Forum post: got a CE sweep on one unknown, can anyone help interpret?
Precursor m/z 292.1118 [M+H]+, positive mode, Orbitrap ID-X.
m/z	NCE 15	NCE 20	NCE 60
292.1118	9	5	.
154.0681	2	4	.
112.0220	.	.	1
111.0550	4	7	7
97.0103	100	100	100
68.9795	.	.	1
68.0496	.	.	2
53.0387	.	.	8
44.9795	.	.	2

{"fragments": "97.0103 C5H5S+", "formula": "C14H17N3O2S", "smiles": "COc1nccc(C(=O)N(Cc2cccs2)C(C)C)n1"}
